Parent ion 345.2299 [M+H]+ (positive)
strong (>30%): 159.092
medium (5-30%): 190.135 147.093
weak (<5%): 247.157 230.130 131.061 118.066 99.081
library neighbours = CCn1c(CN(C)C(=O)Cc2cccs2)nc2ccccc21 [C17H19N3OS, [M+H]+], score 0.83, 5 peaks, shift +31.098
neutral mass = 344.2212
candidate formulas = C17H33N2O3P (-0.7 ppm), C19H28N4O2 (+4.1 ppm), C19H36OS2 (+5.4 ppm), C14H26F2N8 (-6.5 ppm); 22 CHNOPSFCl formulas within 10 ppm
formula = C19H28N4O2
fragments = 230.130 C13H16N3O+; 190.135 C11H16N3+; 159.092 C10H11N2+; 147.093 C9H11N2+; 99.081 C6H11O+
smiles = N(CC(=O)N(C)Cc1nc2ccccc2n1CC)C(=O)CC(C)(C)C
instrument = Bruker timsTOF Pro 2
collision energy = 40 eV
